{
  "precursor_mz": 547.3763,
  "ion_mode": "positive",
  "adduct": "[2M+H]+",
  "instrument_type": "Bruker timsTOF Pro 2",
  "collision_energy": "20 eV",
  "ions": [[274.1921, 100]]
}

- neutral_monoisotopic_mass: 273.1841
- Give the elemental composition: C16H23N3O
- Peak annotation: 274.1921 C16H24N3O+
